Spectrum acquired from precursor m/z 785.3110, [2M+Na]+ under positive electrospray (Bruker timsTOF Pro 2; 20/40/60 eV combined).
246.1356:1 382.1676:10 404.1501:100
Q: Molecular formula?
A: C20H20FN5O2
Q: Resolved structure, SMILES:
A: Cc1ccnc(-c2noc(C3CCCN(C(=O)Cc4ccc(F)cc4)C3)n2)n1
Q: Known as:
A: 2-(4-fluorophenyl)-1-{3-[3-(4-methylpyrimidin-2-yl)-1,2,4-oxadiazol-5-yl]piperidin-1-yl}ethan-1-one
